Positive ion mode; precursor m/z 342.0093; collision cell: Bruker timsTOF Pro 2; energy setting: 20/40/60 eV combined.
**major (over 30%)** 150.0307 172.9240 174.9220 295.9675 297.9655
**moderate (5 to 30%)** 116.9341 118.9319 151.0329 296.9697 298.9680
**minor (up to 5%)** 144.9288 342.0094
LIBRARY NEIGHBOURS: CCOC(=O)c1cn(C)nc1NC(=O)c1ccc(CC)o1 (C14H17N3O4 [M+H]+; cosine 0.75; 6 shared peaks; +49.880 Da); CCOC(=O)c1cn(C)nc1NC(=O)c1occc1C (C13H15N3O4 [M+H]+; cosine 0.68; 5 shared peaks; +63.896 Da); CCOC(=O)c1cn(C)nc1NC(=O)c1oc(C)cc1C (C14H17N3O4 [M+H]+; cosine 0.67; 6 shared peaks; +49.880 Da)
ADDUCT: [M+H]+
FORMULA: C12H12BrN3O4
SMILES: CCOC(=O)c1cn(C)nc1NC(=O)c1occc1Br
